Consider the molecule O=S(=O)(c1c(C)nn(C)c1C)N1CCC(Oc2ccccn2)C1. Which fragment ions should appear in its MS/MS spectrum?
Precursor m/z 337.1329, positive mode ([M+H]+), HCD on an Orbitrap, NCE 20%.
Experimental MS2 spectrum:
68.0493 8
96.0442 13
111.0916 2
136.0755 11
148.0755 5
173.0379 78
227.0484 3
242.0957 41
337.1323 100
